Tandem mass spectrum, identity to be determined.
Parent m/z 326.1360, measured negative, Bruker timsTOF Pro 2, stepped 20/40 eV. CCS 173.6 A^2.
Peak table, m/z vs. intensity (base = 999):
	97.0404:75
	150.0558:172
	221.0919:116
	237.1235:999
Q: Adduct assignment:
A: [M+HCOO]-
Q: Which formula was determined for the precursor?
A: C14H20N3O6-
Q: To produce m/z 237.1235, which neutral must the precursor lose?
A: C2H3NO3
Q: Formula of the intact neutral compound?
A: C13H19N3O4
Q: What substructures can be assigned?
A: amide; methoxy; urea; benzene ring
Q: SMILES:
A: COc1ccc(OC)c(CNC(=O)C(C)NC(N)=O)c1
